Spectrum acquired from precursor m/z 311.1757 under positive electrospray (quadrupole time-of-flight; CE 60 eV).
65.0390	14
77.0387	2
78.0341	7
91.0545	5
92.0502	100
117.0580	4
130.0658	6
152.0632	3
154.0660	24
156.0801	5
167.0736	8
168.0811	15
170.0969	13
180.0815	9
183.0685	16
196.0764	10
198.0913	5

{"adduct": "[M+H]+", "neutral_mass": "310.1681", "candidate_formulas": "C19H22N2O2 (+1.0 ppm), C16H23FN2O3 (-2.7 ppm), C17H27O3P (-4.4 ppm), C13H24F2N2O4 (-6.4 ppm), C14H28FO4P (-8.1 ppm); 26 CHNOPSFCl formulas within 10 ppm", "formula": "C19H22N2O2", "fragments": "183.0685 C12H9NO+, 168.0811 C12H10N+, 154.0660 C11H8N+, 92.0502 C6H6N+, 65.0390 C5H5+", "smiles": "OCC1C2CN(Cc3ccccc3OCc3ccccn3)CC12"}
